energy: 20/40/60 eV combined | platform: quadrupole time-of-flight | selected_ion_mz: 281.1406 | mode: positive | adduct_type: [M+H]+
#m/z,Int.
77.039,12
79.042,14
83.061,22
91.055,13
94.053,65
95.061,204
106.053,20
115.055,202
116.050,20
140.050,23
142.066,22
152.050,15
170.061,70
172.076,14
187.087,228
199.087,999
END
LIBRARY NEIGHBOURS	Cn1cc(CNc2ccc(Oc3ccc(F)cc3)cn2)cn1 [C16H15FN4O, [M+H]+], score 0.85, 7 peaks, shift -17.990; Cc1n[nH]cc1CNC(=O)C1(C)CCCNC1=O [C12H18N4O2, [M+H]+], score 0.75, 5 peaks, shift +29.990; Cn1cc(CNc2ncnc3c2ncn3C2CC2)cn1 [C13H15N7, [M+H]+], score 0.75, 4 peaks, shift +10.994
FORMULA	C16H16N4O
FRAGMENTS	199.087 C12H11N2O+; 187.087 C11H11N2O+; 170.061 C11H8NO+; 95.061 C5H7N2+; 94.053 C5H6N2+
SMILES	Cc1n[nH]cc1CNc1ccc(Oc2ccccc2)cn1
